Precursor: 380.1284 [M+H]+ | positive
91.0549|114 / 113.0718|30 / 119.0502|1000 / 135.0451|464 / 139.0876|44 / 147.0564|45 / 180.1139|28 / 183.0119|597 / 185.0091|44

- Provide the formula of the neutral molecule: C17H21N3O5S
- Assign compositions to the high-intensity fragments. 183.0119 C8H7O3S+, 119.0502 C8H7O+, 91.0549 C7H7+
- Functional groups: sulfonamide, benzene ring, morpholine
- Structure, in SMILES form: CC(C)c1nnc(C2CN(S(=O)(=O)c3ccc4c(c3)CCO4)CCO2)o1
- Instrument: Bruker timsTOF Pro 2
- Energy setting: 40 eV
- Collision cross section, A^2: 188.6
